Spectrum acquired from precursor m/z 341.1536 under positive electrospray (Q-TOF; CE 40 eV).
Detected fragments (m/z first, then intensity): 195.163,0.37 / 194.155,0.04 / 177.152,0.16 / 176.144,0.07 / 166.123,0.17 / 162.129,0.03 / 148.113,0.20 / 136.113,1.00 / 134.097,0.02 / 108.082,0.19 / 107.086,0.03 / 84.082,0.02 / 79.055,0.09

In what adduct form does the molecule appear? [M+H]+
Which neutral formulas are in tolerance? C16H24N2O4S (+1.9 ppm), C17H20N6S (-2.0 ppm), C15H26ClFO5 (+3.1 ppm), C9H19ClF2N10 (+3.7 ppm), C13H23ClF2N4O2 (-4.2 ppm); 59 CHNOPSFCl formulas within 10 ppm
Proposed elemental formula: C16H24N2O4S
MS2 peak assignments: 195.163 C12H21NO+; 177.152 C12H19N+; 176.144 C12H18N+; 166.123 C10H16NO+; 148.113 C10H14N+; 136.113 C9H14N+; 108.082 C7H10N+; 79.055 C6H7+
Which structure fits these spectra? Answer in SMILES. CC1(C)CN(S(=O)(=O)Cc2ccon2)CC2(CC3CCC2C3)O1
